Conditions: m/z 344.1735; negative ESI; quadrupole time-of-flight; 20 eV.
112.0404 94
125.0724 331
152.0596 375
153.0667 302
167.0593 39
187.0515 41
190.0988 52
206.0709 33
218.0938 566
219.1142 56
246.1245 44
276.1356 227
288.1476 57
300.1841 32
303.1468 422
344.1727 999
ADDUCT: [M-H]-
CANDIDATE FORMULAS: C17H23N5O3 (+2.0 ppm), C15H28N3O4P (-2.8 ppm), C16H27NO7 (+5.9 ppm), C15H22F3N5O (+9.1 ppm); 37 CHNOPSFCl formulas within 10 ppm
FORMULA: C17H23N5O3
FRAGMENTS: 303.1468 C15H19N4O3-, 288.1476 C14H18N5O2-, 218.0938 C11H12N3O2-, 190.0988 C10H12N3O-, 187.0515 C10H7N2O2-, 153.0667 C7H9N2O2-, 125.0724 C6H9N2O-, 112.0404 C5H6NO2-
SMILES: CCc1onc(C)c1NC(=O)C1CC(=O)N(C)C1c1cnn(C)c1C
